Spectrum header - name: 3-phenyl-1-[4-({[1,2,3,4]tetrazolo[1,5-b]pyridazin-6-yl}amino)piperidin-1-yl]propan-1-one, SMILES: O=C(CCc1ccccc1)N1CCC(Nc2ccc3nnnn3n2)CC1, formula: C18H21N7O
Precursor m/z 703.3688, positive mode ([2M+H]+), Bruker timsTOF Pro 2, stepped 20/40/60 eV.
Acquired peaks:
# S (above 30% of base peak)
352.1895 [C18H22N7O+]
# M (5-30%)
175.0985
# W (below 5%)
82.0650 [C5H8N+]; 84.0811 [C5H10N+]; 105.0707 [C8H9+]; 109.0762 [C6H9N2+]; 121.0763 [C7H9N2+]; 163.0985; 192.1251; 217.1464; 324.1817
Ion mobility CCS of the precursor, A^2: 246.5
